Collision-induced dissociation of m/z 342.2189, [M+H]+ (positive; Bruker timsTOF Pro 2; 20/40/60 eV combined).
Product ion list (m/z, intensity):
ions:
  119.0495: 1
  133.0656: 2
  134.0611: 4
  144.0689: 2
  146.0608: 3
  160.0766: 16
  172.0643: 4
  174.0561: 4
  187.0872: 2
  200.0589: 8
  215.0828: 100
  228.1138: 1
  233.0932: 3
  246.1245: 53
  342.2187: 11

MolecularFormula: C20H27N3O2. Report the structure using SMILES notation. COc1cccc(-c2nc(C(=O)N(C)C3CCCCCC3)c(C)[nH]2)c1.
